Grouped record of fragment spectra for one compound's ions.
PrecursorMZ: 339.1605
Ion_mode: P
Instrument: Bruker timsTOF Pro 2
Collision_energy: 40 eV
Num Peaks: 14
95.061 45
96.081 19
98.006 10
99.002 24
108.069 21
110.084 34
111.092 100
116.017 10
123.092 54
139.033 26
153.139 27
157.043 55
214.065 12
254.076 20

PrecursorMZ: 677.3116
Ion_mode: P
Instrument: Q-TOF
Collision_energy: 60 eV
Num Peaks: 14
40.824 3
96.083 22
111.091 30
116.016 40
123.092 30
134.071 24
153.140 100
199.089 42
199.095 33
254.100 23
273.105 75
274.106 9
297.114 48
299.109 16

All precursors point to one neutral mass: 338.1532 from 339.1605 as [M+H]+, 338.1522 from 677.3116 as [2M+H]+.
Molecular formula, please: C14H22N6O2S. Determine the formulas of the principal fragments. from the [M+H]+ precursor, 157.043 C6H9N2OS+; 153.139 C9H17N2+; 139.033 C6H7N2S+; 111.092 C6H11N2+; 110.084 C6H10N2+. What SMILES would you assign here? CC(C)c1cnc(S(=O)(=O)Cc2nnnn2C2CC2)n1C(C)C.
